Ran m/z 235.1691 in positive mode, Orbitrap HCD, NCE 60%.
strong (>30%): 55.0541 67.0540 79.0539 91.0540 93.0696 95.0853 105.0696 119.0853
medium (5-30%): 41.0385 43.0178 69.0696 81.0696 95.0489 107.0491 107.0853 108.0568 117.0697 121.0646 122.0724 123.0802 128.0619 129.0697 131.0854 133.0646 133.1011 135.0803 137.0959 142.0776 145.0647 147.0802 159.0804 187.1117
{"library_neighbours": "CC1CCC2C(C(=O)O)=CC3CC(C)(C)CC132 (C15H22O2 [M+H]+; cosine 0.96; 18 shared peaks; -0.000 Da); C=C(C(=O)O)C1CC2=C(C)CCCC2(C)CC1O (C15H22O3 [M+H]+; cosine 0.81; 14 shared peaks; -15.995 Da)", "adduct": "[M+H]+", "candidate_formulas": "C15H22O2 (-0.7 ppm), C10H23ClN4 (+3.0 ppm), C8H22N6S (-3.6 ppm)", "formula": "C15H22O2", "fragments": "119.0853 C9H11+; 105.0696 C8H9+; 95.0853 C7H11+; 93.0696 C7H9+; 91.0540 C7H7+; 79.0539 C6H7+; 67.0540 C5H7+; 55.0541 C4H7+", "class": "Lipids and lipid-like molecules > Prenol lipids > Sesquiterpenoids", "np_class": "Terpenoids / Sesquiterpenoids / Eremophilane sesquiterpenoids", "name": "Isopetasol", "smiles": "CC(C)=C1CC2(C)C(=CC1=O)CCC(O)C2C"}
